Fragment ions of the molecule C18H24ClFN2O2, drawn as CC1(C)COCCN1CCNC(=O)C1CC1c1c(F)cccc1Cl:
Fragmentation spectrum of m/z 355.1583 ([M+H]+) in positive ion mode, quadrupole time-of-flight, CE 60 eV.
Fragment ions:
- BIG PEAKS: 133.045 [C9H6F+]	134.053 [C9H7F+]	143.006 [C7H5ClF+]
- MID-SIZE PEAKS: 149.016	162.049	169.023 [C9H7ClF+]	197.018 [C10H7ClFO+]	240.060 [C12H12ClFNO+]
- SMALL PEAKS: 161.041 [C10H6FO+]
Collision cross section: 182.1
